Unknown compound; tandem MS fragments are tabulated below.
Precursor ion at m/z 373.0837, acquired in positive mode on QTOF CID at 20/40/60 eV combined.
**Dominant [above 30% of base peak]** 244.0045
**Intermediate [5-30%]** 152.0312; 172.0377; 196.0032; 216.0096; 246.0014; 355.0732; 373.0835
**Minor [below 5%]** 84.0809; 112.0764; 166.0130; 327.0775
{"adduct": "[M+H]+", "formula": "C16H15F3N2O3S", "smiles": "Cc1c(C(=O)N2CCCC(C(=O)O)C2)sc2nc(C(F)(F)F)ccc12", "name": "1-[3-methyl-6-(trifluoromethyl)thieno[2,3-b]pyridine-2-carbonyl]piperidine-3-carboxylic acid"}
